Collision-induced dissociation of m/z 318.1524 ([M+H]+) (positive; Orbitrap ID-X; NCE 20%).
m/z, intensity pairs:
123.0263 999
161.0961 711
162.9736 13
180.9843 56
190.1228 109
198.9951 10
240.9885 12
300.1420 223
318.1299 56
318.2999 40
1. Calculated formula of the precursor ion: C18H24NO2S+
2. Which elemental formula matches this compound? C18H23NO2S
3. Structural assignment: c1cc(C(C)(C)C)ccc1C(=O)NCCC(O)c1cccs1
